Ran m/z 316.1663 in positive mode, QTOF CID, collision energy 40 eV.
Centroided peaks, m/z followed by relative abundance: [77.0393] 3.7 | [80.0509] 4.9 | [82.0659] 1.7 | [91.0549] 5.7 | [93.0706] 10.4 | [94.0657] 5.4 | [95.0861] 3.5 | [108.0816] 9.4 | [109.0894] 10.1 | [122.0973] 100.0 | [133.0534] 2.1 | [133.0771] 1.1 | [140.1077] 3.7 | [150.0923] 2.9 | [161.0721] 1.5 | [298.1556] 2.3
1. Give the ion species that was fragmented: [M+H]+
2. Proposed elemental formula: C17H21N3O3
3. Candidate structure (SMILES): O=C1CN(C(=O)CN2CCC(O)(C3CC3)C2)c2ccccc2N1
